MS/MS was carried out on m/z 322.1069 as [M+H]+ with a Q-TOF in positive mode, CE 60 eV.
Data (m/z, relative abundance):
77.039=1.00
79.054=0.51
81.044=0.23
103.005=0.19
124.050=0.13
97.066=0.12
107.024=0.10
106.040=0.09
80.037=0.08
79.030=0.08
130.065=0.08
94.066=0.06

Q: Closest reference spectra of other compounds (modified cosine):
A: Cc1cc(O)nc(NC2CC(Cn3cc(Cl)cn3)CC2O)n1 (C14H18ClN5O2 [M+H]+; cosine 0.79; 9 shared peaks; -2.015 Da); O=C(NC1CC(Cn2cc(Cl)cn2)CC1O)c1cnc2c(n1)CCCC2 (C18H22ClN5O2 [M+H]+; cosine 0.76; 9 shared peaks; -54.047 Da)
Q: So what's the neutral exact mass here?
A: 321.0993
Q: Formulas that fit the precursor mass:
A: C14H16ClN5O2 (+1.2 ppm), C9H22ClFN3O4P (-7.6 ppm), C12H15ClF3N5 (+8.8 ppm); 62 CHNOPSFCl formulas within 10 ppm
Q: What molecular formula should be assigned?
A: C14H16ClN5O2
Q: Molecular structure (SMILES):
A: O=C(NC1CC(Cn2cc(Cl)cn2)CC1O)c1ccnnc1
